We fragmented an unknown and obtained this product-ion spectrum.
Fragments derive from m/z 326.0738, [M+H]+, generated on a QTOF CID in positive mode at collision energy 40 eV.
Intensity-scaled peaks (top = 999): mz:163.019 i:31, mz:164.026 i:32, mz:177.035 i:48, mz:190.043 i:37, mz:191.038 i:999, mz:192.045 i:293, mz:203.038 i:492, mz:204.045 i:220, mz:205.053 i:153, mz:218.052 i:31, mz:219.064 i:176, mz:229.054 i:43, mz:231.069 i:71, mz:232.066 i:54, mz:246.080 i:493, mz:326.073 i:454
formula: C14H16ClN3O2S
smiles: CS(=O)(=O)NC1CCN(c2ccnc3ccc(Cl)cc23)C1
